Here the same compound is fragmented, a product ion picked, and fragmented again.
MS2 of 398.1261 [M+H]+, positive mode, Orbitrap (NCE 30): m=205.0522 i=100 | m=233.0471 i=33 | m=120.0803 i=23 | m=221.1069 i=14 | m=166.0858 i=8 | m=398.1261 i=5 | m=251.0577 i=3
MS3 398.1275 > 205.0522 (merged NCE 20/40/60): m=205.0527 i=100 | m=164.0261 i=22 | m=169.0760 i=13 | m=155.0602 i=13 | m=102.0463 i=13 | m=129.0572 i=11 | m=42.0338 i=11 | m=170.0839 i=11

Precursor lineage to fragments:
C21H21ClN3O3+ -(C10H11NO3)-> C11H10ClN2+
Q: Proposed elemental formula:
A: C21H20ClN3O3
Q: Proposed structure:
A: Cc1[nH]nc(-c2ccc(Cl)cc2)c1CC(=O)NC(Cc1ccccc1)C(=O)O
